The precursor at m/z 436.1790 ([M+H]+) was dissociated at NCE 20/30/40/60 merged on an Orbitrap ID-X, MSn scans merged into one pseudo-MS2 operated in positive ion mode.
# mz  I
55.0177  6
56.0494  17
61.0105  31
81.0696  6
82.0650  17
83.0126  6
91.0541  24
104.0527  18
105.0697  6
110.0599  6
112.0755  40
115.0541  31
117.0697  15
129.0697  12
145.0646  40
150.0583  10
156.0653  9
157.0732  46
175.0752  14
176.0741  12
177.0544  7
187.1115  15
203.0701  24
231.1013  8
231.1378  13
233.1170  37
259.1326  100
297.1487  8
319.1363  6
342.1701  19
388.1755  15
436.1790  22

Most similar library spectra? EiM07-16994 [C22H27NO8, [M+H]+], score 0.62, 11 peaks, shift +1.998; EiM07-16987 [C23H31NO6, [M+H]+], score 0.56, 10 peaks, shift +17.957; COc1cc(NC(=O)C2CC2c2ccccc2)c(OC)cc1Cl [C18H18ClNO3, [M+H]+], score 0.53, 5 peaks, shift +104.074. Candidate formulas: C22H29NO6S (+0.4 ppm), C14H27FN9O2PS (-2.9 ppm), C23H31ClNO3P (-3.0 ppm); 82 CHNOPSFCl formulas within 5 ppm. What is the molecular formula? C22H29NO6S. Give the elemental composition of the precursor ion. C22H30NO6S+. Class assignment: Organic acids and derivatives > Carboxylic acids and derivatives. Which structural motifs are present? carboxylic acid; amide; thioether; benzene ring. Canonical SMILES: c1cc(OC(C)C(=O)NC(CCSC)C(=O)O)c(C)c2oc(=O)cc(CCCC)c12. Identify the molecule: EiM07-16990.
